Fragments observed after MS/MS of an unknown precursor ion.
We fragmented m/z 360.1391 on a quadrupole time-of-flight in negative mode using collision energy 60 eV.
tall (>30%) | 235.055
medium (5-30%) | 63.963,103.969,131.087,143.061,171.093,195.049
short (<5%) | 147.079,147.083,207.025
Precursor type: [M-H]-
State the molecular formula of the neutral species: C18H23N3O3S
What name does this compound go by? N-[5-(cyclopentylmethyl)-1,3,4-oxadiazol-2-yl]-5,6,7,8-tetrahydronaphthalene-2-sulfonamide
Candidate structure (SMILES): O=S(=O)(Nc1nnc(CC2CCCC2)o1)c1ccc2c(c1)CCCC2
